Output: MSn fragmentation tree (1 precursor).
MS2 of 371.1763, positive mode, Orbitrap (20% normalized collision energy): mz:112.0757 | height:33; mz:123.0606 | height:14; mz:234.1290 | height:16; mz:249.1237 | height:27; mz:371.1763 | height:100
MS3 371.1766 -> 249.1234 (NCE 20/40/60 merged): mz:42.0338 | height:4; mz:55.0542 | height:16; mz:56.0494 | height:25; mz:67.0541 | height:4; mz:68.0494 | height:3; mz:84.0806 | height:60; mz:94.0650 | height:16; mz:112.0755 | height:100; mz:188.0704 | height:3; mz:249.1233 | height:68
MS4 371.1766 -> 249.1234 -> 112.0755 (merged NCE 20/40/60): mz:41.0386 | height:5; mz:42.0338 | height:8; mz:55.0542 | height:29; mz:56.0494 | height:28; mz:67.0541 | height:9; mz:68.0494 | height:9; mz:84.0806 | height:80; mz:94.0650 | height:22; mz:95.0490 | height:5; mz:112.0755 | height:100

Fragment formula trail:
C21H24FN2O3+ -(C8H7F)-> C13H17N2O3+ -(C7H7NO2)-> C6H10NO+
{"adduct": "[M+H]+", "formula": "C21H23FN2O3", "smiles": "c12cc(NC(=O)C3CCN(C(C)c4ccccc4F)CC3)ccc1OCO2"}
